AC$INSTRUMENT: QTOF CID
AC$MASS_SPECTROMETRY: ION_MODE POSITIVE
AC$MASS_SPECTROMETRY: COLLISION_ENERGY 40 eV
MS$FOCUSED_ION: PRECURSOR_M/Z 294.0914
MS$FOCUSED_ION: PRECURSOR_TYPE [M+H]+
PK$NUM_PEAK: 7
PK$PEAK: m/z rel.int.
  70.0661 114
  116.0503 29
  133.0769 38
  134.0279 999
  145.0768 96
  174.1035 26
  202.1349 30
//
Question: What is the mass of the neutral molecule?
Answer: 293.0834
Question: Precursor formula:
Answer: C13H16N3O3S+
Question: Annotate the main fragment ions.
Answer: 145.0768 C9H9N2+; 134.0279 C4H8NO2S+; 70.0661 C4H8N+
Question: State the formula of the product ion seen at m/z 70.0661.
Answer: C4H8N+
Question: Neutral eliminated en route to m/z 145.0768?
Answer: C4H7NO3S
Question: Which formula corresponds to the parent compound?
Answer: C13H15N3O3S
Question: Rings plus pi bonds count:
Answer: 8
Question: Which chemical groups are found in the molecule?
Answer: sulfonamide; benzene ring
Question: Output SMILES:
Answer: Cc1ccccc1-c1noc(CN2CCCS2(=O)=O)n1
